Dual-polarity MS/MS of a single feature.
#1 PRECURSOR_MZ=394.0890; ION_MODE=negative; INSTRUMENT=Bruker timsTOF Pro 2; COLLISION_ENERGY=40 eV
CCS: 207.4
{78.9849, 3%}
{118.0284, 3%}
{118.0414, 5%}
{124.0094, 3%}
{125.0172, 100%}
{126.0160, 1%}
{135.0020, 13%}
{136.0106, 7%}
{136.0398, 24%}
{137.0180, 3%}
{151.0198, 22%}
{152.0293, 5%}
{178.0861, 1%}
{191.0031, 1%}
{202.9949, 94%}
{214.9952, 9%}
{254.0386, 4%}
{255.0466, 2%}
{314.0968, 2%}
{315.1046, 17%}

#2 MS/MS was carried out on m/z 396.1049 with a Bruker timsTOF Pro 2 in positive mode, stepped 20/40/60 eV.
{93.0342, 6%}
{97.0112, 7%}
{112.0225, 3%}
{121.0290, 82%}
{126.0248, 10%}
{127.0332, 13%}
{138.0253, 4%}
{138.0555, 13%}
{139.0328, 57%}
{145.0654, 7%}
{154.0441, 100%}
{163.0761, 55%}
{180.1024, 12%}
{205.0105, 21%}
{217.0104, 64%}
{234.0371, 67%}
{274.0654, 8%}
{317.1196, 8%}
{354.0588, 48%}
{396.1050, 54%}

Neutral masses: 395.0963 from 394.0890 as [M-H]-, 395.0976 from 396.1049 as [M+H]+.
- Which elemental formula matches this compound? C17H21N3O4S2
- Assign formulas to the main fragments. from the [M-H]- precursor, 315.1046 C16H17N3O2S-; 202.9949 C6H7N2O2S2-; 136.0398 C7H6NO2-; 135.0020 C6H3N2S-; 125.0172 C5H5N2S-
- Canonical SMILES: CC(C)Oc1ccccc1C(=O)N1CCc2nc(NS(C)(=O)=O)sc2C1
